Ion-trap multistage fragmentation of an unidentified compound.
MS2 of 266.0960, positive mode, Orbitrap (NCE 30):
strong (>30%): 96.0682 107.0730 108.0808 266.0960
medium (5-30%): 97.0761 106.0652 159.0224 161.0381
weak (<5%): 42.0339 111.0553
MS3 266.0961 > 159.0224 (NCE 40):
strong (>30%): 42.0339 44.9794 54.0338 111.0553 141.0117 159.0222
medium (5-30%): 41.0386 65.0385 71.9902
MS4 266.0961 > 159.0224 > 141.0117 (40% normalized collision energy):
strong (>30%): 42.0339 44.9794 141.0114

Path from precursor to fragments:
C12H16N3O2S+ -(C7H9N)-> C5H7N2O2S+ -(H2O)-> C5H5N2OS+
Ion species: [M+H]+
Predicted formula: C12H15N3O2S
Canonical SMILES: Cc1n[nH]c(C)c1S(=O)(=O)N(C)c1ccccc1
